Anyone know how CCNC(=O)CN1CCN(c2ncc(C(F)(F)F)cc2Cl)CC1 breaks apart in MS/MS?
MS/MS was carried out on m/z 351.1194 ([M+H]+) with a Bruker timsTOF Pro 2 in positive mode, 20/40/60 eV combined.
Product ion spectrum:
strong (>30%): 223.0237 249.0404 278.0669 351.1201
medium (5-30%): 82.0654 179.9829
